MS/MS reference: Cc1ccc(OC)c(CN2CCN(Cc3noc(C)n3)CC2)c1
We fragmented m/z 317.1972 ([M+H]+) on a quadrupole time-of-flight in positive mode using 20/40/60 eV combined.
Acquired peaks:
135.0811 999
105.0704 768
317.1982 310
79.0550 174
77.0393 142
103.0549 113
107.0862 53
97.0770 33
233.1654 22
91.0548 20
Collision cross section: 179.1
